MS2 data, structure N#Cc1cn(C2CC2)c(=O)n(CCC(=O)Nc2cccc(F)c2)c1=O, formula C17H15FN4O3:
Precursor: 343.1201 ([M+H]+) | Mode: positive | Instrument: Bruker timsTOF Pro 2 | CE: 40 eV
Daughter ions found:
95.0248; 6%
112.0561; 7%
124.0542; 5%
135.0561; 9%
139.0752; 2%
148.0550; 23%
166.0657; 25%
178.0610; 100%
179.0572; 9%
204.0733; 7%
